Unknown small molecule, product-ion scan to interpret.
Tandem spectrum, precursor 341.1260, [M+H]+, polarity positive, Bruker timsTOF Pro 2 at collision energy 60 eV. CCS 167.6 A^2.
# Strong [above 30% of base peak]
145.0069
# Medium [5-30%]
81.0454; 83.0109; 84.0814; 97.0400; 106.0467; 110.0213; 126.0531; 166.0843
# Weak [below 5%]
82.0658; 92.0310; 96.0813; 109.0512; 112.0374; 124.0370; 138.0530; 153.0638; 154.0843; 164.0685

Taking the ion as [M+H]+, the neutral mass is 341.1260 - 1.0073 = 340.1187 Da.
Mass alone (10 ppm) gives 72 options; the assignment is C12H19F3N4O2S, error +1.9 ppm, RDBE 4.
The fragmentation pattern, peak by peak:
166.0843 C7H11F3N+, loss of C5H9N3O2S
154.0843 C6H11F3N+, loss of C6H9N3O2S
145.0069 C4H5N2O2S+, loss of C8H15F3N2
126.0531 C4H7F3N+, loss of C8H13N3O2S
110.0213 C3H3F3N+, loss of C9H17N3O2S
106.0467 C4H6F2N+, loss of C8H14FN3O2S
96.0813 C6H10N+, loss of C6H10F3N3O2S
84.0814 C5H10N+, loss of C7H10F3N3O2S
83.0109 C2H2F3+, loss of C10H18N4O2S
Confirmed: Cn1cc(S(=O)(=O)N2CCN(CC(F)(F)F)CC2(C)C)cn1 (C12H19F3N4O2S).
